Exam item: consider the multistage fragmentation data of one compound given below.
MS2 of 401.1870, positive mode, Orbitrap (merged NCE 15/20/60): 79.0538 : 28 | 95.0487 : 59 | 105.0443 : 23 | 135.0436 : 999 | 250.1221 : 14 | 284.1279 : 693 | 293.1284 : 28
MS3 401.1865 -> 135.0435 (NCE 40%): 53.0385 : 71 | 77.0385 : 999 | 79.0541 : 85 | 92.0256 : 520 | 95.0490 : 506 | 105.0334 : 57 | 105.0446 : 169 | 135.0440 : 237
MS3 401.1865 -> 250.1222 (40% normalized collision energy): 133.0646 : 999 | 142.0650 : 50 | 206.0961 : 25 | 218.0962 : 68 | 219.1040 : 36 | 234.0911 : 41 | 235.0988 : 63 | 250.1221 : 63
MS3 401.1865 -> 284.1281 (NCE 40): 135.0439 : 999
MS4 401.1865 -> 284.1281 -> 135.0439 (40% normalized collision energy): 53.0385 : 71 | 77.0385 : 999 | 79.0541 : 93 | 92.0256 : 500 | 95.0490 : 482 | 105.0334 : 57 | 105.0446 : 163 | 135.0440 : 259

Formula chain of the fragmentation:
C25H25N2O3+ -(C17H18N2O)-> C8H7O2+
C25H25N2O3+ -(C8H9NO2)-> C17H16NO+
C25H25N2O3+ -(C8H7N)-> C17H18NO3+ -(C9H11NO)-> C8H7O2+
Q: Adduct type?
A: [M+H]+
Q: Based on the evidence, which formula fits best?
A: C25H24N2O3
Q: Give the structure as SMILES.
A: COc1ccc(C(CNC(=O)c2ccccc2OC)c2c[nH]c3ccccc23)cc1
